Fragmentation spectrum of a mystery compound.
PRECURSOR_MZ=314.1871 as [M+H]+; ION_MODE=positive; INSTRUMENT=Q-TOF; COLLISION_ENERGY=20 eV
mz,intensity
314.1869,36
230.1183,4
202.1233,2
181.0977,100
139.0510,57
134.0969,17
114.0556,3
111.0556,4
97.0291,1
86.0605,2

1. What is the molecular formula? C18H23N3O2
2. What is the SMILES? CC(C)c1noc(CCCC(=O)N2c3ccccc3CC2C)n1
